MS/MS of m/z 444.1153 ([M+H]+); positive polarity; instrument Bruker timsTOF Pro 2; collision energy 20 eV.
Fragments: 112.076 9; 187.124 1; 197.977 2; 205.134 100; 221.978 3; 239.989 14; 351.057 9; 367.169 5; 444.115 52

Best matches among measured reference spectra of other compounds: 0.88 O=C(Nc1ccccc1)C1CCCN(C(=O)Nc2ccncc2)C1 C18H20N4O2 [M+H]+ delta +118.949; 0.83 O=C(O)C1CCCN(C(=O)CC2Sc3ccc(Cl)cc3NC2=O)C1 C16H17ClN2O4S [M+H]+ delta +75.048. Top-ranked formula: C22H22ClN3O3S. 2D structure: O=C(Nc1ccccc1)C1CCCN(C(=O)CC2Sc3ccc(Cl)cc3NC2=O)C1. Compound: 1-[2-(6-chloro-3-oxo-3,4-dihydro-2H-1,4-benzothiazin-2-yl)acetyl]-N-phenylpiperidine-3-carboxamide.
